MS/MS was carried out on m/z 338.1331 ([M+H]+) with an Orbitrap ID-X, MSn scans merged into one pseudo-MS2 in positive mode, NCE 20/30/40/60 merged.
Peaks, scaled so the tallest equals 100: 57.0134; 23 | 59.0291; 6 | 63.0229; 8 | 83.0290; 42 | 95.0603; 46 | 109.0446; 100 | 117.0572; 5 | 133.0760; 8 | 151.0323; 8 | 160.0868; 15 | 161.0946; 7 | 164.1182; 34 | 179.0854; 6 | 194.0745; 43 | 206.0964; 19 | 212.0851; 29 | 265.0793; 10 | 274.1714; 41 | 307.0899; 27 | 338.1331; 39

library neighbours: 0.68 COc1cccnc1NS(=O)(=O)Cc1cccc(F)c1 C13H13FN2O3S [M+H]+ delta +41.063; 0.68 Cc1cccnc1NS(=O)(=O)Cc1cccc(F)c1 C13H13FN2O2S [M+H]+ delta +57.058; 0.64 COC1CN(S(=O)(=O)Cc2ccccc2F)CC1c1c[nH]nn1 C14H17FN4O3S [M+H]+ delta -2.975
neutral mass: 337.1260
candidate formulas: C16H20FN3O2S (-0.6 ppm), C9H20FN9S2 (-2.6 ppm), C11H23N5O3S2 (+4.7 ppm); 30 CHNOPSFCl formulas within 5 ppm
formula: C16H20FN3O2S
fragments: 212.0851 C9H14N3OS+; 194.0745 C9H12N3S+; 164.1182 C9H14N3+; 109.0446 C7H6F+; 95.0603 C5H7N2+
smiles: c1cccc(F)c1CS(=O)(=O)N1CCCC(c2ccn(C)n2)C1
